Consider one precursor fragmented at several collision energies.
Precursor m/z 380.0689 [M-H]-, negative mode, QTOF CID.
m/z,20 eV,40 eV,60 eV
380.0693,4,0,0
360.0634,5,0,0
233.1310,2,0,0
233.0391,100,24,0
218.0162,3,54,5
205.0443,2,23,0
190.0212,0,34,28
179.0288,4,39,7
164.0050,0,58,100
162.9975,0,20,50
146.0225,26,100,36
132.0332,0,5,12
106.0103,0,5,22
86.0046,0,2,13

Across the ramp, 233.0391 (C11H9N2O2S-) is the base peak at the low end and 164.0050 (C7H4N2OS-) at the high end.
Formula	C17H14F3N3O2S
Smiles	COc1ccc2nc(SC(C)C(=O)Nc3ccc(F)c(F)c3F)[nH]c2c1
